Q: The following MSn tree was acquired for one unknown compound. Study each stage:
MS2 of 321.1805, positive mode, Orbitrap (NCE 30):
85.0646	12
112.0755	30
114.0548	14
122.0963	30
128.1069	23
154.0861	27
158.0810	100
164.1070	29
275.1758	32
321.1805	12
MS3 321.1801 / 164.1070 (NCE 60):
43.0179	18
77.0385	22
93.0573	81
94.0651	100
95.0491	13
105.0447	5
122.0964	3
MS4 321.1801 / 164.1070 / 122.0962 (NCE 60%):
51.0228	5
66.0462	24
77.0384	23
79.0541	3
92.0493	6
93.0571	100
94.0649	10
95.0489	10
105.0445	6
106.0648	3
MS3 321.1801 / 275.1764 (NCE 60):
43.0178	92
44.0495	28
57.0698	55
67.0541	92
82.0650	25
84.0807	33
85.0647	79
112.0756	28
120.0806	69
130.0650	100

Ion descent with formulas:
C17H25N2O4+, minus C7H11NO3 gives C10H14NO+, minus C2H2O gives C8H12N+
C17H25N2O4+, minus CH2O2 gives C16H23N2O2+
Adduct: [M+H]+
What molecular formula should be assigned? C17H24N2O4
What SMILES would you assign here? CCc1ccccc1NC(=O)CC(NCC1CCCO1)C(=O)O
